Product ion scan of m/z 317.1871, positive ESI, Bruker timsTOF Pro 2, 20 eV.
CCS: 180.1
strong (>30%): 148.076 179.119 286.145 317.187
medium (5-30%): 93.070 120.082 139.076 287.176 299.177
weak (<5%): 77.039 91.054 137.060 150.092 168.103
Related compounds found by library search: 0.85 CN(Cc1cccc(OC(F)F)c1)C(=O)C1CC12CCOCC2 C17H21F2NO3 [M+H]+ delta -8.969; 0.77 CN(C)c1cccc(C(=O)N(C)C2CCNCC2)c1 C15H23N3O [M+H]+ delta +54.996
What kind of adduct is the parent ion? [M+H]+
Molecular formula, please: C18H24N2O3
MS2 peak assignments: 286.145 C17H20NO3+; 179.119 C10H15N2O+; 148.076 C9H10NO+
Determine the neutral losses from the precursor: CH5N (methylamine) to 286.145
Are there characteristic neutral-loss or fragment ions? 91.054 = benzyl/tropylium; 77.039 = phenyl
What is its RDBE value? 8
Output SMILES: CNC(=O)c1ccc(CN(C)C(=O)C2CC23CCOCC3)cc1
